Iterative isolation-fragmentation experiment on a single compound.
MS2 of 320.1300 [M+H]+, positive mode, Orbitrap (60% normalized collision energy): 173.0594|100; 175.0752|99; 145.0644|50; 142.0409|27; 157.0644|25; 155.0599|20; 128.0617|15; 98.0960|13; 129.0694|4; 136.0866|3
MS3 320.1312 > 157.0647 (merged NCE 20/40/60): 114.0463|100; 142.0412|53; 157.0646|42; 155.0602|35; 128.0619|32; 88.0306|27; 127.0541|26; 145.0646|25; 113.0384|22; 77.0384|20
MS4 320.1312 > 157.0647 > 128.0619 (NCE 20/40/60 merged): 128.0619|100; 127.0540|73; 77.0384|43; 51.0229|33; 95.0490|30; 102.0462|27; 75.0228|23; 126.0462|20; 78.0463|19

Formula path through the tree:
C17H22NO3S+ -(C6H13NO2S)-> C11H9O+ -(CHO)-> C10H8+
- Anyone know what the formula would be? C17H21NO3S
- What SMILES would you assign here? c1cccc2c(S(=O)(=O)N3CCCC(C)C3)ccc(OC)c12
